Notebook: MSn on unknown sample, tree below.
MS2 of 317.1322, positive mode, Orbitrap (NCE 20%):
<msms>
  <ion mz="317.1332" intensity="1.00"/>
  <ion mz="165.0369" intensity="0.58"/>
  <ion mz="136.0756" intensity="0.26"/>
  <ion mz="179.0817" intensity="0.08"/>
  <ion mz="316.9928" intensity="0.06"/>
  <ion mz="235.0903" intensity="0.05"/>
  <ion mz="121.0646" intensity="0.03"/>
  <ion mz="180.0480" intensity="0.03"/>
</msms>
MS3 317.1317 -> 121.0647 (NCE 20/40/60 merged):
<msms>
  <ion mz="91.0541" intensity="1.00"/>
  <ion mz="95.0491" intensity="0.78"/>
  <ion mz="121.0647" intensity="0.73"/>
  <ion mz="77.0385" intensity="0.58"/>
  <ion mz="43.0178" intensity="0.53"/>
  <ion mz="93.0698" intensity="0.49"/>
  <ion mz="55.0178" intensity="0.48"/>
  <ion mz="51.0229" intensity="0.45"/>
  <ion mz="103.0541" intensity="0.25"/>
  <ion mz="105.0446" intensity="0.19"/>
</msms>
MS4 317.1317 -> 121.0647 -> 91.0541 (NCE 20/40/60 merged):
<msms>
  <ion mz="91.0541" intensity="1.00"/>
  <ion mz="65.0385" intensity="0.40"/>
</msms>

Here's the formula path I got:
C17H21N2O2S+ -(C9H12N2OS)-> C8H9O+ -(CH2O)-> C7H7+
{"adduct": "[M+H]+", "formula": "C17H20N2O2S", "smiles": "CCC(=NNC(=O)c1csc2c1CCCC2)c1ccc(C)o1"}
